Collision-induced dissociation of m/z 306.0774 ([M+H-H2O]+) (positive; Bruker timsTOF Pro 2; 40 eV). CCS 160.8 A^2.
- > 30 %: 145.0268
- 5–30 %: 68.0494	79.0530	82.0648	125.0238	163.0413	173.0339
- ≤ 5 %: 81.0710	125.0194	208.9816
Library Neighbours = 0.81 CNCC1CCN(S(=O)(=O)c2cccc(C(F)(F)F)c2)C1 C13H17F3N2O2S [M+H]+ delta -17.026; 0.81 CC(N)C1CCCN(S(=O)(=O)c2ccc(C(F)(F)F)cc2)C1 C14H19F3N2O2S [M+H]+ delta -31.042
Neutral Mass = 323.0803
Formula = C13H16F3NO3S
Fragments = 145.0268 C7H4F3+; 125.0194 C7H3F2+; 82.0648 C5H8N+; 81.0710 C6H9+; 79.0530 C6H7+; 68.0494 C4H6N+
Smiles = O=S(=O)(NCCC1CCCO1)c1ccc(C(F)(F)F)cc1
